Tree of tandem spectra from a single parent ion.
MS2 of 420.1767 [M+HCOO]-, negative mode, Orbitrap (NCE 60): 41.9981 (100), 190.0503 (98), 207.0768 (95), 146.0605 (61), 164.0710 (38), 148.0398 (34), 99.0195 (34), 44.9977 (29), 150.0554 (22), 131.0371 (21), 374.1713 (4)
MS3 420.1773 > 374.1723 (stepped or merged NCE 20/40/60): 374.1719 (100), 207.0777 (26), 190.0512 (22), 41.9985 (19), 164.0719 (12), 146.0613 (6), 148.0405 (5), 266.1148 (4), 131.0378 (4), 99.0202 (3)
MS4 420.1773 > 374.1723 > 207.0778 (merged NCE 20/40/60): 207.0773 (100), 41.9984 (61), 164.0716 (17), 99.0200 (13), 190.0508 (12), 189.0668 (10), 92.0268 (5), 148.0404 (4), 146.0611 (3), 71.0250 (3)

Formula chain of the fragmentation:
C20H26N3O7- -(CH2O2)-> C19H24N3O5- -(C9H13NO2)-> C10H11N2O3-
{"formula": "C19H25N3O5", "smiles": "COc1cccc(C(=O)NCC(=O)NC2CCC(=O)NC2C2CCCO2)c1"}
